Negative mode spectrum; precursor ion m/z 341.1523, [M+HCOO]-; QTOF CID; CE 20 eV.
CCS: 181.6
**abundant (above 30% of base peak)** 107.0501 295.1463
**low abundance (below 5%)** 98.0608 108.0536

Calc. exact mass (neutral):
296.1536
Which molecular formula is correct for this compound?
C15H21FN2O3
Peak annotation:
295.1463 C15H20FN2O3-, 107.0501 C7H7O-
NEUTRAL_LOSSES:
CH2O2 (formic acid from the adduct) to 295.1463
Report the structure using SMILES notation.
C(O)C1CC(F)CN1C(=O)NCCOc1ccccc1C
